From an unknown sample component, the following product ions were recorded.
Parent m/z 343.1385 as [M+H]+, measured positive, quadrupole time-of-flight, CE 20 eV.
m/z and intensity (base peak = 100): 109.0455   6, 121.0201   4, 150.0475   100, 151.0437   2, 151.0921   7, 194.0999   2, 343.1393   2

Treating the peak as [M+H]+ leaves a neutral of 343.1385 - 1.0073 = 342.1312 Da.
68 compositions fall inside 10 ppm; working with C15H17F3N4O2 (+2.5 ppm; RDBE 8).
Key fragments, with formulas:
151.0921 C10H12F+, loss of C5H6F2N4O2
150.0475 C4H6F2N3O+, loss of C11H12FNO
Fragment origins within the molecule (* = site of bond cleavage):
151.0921 *CC(C)(C)c1ccc(F)cc1
150.0475 *NCc1nc(C(F)F)no1
Output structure CC(C)(CNC(=O)NCc1nc(C(F)F)no1)c1ccc(F)cc1, formula C15H17F3N4O2.
